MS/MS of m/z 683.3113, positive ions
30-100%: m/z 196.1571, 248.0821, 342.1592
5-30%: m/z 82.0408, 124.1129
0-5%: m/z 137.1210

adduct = [2M+H]+
formula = C14H23N5O3S
fragments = 342.1592 C14H24N5O3S+, 124.1129 C8H14N+, 82.0408 C3H4N3+
rdbe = 6
groups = amide, sulfonamide, piperazine
smiles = CC(=O)N1CCN(S(=O)(=O)c2cnnn2C)CC12CCCCC2
instrument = Bruker timsTOF Pro 2
collision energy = stepped 20/40/60 eV
ccs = 246.2
